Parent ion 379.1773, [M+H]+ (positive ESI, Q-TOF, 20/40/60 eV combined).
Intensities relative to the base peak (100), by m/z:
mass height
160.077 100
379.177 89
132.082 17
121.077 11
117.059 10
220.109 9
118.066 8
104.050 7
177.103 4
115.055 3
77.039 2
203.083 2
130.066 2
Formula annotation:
C21H22N4O3
What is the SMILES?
CN1C(=O)CC(C(=O)NC2CC(=O)N(c3ccccc3)C2)C1c1cccnc1
Name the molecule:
rac-(2R,3R)-1-methyl-5-oxo-N-(5-oxo-1-phenylpyrrolidin-3-yl)-2-(pyridin-3-yl)pyrrolidine-3-carboxamide
